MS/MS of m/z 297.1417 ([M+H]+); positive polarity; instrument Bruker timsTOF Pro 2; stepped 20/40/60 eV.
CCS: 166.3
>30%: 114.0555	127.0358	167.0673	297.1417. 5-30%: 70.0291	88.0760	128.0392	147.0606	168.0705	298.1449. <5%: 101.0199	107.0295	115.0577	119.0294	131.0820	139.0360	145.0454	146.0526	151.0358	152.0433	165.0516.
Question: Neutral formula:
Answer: C15H18F2N2O2
Question: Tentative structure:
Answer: O=C(NC(c1cc(F)ccc1F)C1CC1)N1CCOCC1
